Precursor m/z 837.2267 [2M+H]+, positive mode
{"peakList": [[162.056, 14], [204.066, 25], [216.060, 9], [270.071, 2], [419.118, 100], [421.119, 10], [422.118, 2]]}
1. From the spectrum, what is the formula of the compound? C22H18N4O3S
2. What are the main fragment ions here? 216.060 C11H10N3S+
3. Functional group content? amide, lactam, benzene ring, imidazole, thiazole
4. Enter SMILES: O=C(CCN1C(=O)COc2ccccc21)Nc1ccc(-c2cn3ccsc3n2)cc1
5. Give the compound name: N-(4-{imidazo[2,1-b][1,3]thiazol-6-yl}phenyl)-3-(3-oxo-3,4-dihydro-2H-1,4-benzoxazin-4-yl)propanamide
6. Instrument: Bruker timsTOF Pro 2
7. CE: stepped 20/40/60 eV
8. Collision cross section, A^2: 280.5
